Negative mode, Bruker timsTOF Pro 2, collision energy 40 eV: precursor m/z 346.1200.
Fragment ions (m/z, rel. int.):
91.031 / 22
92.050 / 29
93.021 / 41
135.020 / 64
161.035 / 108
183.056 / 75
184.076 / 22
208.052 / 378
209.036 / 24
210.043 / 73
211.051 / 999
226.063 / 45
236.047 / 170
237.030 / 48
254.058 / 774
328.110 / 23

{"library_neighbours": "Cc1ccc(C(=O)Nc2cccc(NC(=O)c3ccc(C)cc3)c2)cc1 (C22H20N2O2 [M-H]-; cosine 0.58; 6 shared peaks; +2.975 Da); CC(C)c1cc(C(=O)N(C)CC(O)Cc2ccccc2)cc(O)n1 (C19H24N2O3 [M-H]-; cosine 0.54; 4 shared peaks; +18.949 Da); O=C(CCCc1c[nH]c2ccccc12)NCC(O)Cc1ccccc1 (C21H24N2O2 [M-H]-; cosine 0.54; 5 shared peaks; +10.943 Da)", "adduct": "[M-H]-", "candidate_formulas": "C20H17N3O3 (+0.8 ppm), C15H20F3N3OS (-1.8 ppm), C13H14FN9O2 (+5.3 ppm), C11H24F2N3O3PS (+8.3 ppm), C16H13N9O (+8.6 ppm); 76 CHNOPSFCl formulas within 10 ppm", "formula": "C20H17N3O3", "precursor_ion": "C20H16N3O3-", "smiles": "NC(=O)c1ccccc1NC(=O)c1ccc(OCc2ccccc2)nc1", "name": "6-(benzyloxy)-N-(2-carbamoylphenyl)pyridine-3-carboxamide"}
